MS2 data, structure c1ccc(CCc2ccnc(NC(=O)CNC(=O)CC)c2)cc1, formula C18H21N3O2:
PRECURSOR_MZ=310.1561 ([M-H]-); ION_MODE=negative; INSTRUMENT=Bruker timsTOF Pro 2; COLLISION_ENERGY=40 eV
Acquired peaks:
93.047: 10; 106.054: 44
112.042: 2; 119.062: 4
197.109: 100; 254.130: 19
Ion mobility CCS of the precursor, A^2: 188.3
